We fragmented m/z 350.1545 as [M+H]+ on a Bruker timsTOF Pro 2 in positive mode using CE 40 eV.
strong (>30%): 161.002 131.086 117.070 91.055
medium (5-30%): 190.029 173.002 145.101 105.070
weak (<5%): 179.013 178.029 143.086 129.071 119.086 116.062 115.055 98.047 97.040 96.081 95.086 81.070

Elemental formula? C17H23N3O3S
Functional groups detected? aniline nitrogen, sulfonamide, benzene ring, pyrrolidine
Output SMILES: CCC1(Cc2ccccc2)CCCN1S(=O)(=O)c1c(N)noc1C
